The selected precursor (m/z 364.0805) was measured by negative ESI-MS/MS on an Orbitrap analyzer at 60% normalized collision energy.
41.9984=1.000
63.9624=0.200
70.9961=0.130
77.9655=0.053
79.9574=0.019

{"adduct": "[M-H]-", "candidate_formulas": "C15H19Cl2F2N3O (+1.2 ppm), C16H11N7O4 (+1.4 ppm), C8H12F5N7O4 (+1.9 ppm), C16H19N3O3S2 (+2.7 ppm), C13H24Cl2F2NO2P (-3.3 ppm); 59 CHNOPSFCl formulas within 5 ppm", "formula": "C16H19N3O3S2", "fragments": "77.9655 NO2S-, 63.9624 O2S-, 41.9984 CNO-", "diagnostic_ions": "41.9984 = cyanate", "groups": "amide; aniline nitrogen; sulfonamide; benzene ring; thiazole", "smiles": "CCCc1nc(C)c(C(=O)NS(=O)(=O)N2CCc3ccccc32)s1"}
